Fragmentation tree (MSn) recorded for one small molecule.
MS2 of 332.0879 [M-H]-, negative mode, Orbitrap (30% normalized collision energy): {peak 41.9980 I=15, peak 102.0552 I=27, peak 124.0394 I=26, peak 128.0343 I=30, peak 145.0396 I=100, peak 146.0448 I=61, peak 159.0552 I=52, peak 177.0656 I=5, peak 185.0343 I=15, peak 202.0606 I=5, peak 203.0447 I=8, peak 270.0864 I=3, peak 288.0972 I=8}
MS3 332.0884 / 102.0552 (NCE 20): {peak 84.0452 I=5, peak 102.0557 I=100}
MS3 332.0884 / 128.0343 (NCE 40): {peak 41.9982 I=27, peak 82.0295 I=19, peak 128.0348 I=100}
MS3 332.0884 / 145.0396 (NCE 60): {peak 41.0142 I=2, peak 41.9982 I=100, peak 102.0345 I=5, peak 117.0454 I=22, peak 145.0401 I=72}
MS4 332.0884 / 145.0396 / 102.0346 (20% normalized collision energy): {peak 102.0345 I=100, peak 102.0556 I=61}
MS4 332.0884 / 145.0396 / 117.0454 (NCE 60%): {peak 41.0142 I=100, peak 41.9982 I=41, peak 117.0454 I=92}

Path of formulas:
C15H14N3O6-, minus C11H6N2O4 gives C4H8NO2-
C15H14N3O6-, minus C10H8N2O3 gives C5H6NO3-
C15H14N3O6-, minus C7H9NO5 gives C8H5N2O-, minus CHNO gives C7H4N-
C15H14N3O6-, minus C7H9NO5 gives C8H5N2O-, minus CO gives C7H5N2-
Q: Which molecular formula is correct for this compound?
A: C15H15N3O6
Q: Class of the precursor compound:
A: Amino acids, peptides, and analogues
Q: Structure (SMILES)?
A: O=C(O)CCC(NC(=O)Cn1cnc2ccccc2c1=O)C(=O)O
